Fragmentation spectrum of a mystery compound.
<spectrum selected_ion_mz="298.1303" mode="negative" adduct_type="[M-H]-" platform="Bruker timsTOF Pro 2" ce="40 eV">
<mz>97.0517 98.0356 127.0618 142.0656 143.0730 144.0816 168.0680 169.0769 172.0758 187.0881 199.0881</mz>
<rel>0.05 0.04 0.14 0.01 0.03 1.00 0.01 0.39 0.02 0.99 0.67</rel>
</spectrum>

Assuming [M-H]-, what neutral mass results? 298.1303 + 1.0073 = 299.1376 Da.
Of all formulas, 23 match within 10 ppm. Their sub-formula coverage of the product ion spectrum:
C10H18ClN9 +0.7 ppm, 100%
C15H17N5O2 -2.2 ppm, 100%
C13H16F3N5 +6.0 ppm, 100%
Both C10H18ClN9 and C15H17N5O2 rationalize the MS/MS pattern to the same extent, and the correct formula is C15H17N5O2 (-2.2 ppm, RDBE 10).
Reading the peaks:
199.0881 C12H11N2O-, loss of C3H5N3O
187.0881 C11H11N2O-, loss of C4H5N3O
169.0769 C11H9N2-, loss of C4H7N3O2
144.0816 C10H10N-, loss of C5H6N4O2
127.0618 C4H7N4O-, loss of C11H9NO
98.0356 C3H4N3O-, loss of C12H12N2O
97.0517 C3H5N4-, loss of C12H11NO2
Formula C15H17N5O2 - structure c1c(C(=O)NCc2nnc(CO)[nH]2)[nH]c2ccc(C)c(C)c12.
